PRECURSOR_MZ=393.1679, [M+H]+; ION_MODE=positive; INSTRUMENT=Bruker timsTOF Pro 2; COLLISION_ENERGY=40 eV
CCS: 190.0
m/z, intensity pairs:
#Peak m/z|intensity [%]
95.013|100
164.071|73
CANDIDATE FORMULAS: C14H26Cl2N8O (-0.1 ppm), C20H20N6O3 (+2.4 ppm), C15H29ClN6S2 (+5.8 ppm), C21H29O3PS (+8.0 ppm); 128 CHNOPSFCl formulas within 10 ppm
FORMULA: C20H20N6O3
FRAGMENTS: 164.071 C9H10NO2+; 95.013 C5H3O2+
RDBE: 14
SMILES: O=C(Nc1cccc(-c2nnnn2C2CC2)c1)C1CCCN1C(=O)c1ccco1
